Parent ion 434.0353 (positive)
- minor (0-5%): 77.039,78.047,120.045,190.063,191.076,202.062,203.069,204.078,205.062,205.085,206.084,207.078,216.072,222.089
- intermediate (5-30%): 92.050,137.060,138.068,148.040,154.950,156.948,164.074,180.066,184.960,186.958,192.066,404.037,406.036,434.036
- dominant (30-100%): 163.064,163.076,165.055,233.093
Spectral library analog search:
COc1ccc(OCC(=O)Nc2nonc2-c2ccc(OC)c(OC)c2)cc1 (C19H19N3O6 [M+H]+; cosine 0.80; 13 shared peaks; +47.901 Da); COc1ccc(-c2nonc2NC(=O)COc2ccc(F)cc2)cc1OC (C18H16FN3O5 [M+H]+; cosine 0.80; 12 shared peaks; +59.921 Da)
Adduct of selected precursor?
[M+H]+
Elemental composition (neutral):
C18H16BrN3O5
Formula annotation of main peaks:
205.062 C10H9N2O3+; 204.078 C10H10N3O2+; 184.960 C7H6BrO+; 154.950 C6H4Br+; 148.040 C8H6NO2+; 137.060 C8H9O2+; 120.045 C7H6NO+; 77.039 C6H5+
What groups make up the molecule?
amide; methoxy; benzene ring; aryl bromide
Translate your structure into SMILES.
COc1ccc(-c2nonc2NC(=O)COc2ccc(Br)cc2)cc1OC
Instrument:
Bruker timsTOF Pro 2
CE:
stepped 20/40/60 eV
CCS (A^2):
191.0
